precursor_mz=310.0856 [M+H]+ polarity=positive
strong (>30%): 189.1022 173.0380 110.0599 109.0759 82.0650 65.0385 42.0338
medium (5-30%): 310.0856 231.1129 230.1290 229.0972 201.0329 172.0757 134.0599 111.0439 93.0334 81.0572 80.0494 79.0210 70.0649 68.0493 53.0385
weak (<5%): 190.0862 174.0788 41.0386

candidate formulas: C13H15N3O4S (0.0 ppm), C12H13FN5O2P (-2.5 ppm), C14H11N7S (-4.3 ppm); 28 CHNOPSFCl formulas within 5 ppm
formula: C13H15N3O4S
smiles: N1C(C)=C(CC(=O)Nc2cccc(O)c2)C(C)=NS1(=O)=O
instrument: Orbitrap ID-X, MSn scans merged into one pseudo-MS2
collision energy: merged NCE 20/30/40/60
